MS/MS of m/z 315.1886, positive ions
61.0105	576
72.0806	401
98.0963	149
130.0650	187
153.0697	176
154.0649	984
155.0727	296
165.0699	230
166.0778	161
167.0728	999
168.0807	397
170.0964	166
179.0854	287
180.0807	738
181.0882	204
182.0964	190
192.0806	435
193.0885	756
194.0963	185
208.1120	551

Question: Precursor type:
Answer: [M+H]+
Question: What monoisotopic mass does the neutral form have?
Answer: 314.1817
Question: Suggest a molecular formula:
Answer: C19H26N2S
Question: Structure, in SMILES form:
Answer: CCCN1CC(CSC)CC2c3cccc4[nH]cc(c34)CC21
Question: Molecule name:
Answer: pergolide
Question: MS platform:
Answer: Orbitrap ID-X
Question: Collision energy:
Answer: 60% (normalized)
